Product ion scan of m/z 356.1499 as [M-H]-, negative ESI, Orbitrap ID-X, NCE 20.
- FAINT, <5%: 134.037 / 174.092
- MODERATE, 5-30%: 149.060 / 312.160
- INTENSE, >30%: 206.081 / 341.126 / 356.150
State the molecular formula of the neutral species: C20H23NO5
Connectivity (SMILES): COc1ccc(OC)c(C(C)NC(=O)CCc2ccc(C(=O)O)cc2)c1
